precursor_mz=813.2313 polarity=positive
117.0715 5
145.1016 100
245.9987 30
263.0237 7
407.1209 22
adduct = [2M+H]+
formula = C20H23ClN2O3S
groups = amide, sulfonamide, benzene ring, aryl chloride
smiles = CN(C)S(=O)(=O)c1ccc(Cl)c(C(=O)NCC2CCCc3ccccc32)c1
instrument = Bruker timsTOF Pro 2
collision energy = 60 eV
ccs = 269.7
